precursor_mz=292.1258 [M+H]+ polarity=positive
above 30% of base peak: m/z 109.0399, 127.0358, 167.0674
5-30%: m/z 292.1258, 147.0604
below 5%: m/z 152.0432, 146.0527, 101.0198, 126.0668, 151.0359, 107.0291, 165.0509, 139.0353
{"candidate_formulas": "C15H15F2N3O (+0.7 ppm), C12H16F3N3O2 (-3.2 ppm), C11H22N3O2PS (+5.1 ppm), C14H20ClF2NO (-5.6 ppm), C8H12F3N9 (+6.0 ppm); 25 CHNOPSFCl formulas within 10 ppm", "formula": "C15H15F2N3O", "precursor_ion": "C15H16F2N3O+", "smiles": "N(C(=O)c1cnn(C)c1)C(c1cc(F)ccc1F)C1CC1", "instrument": "Bruker timsTOF Pro 2", "collision_energy": "stepped 20/40/60 eV", "ccs": "164.7"}
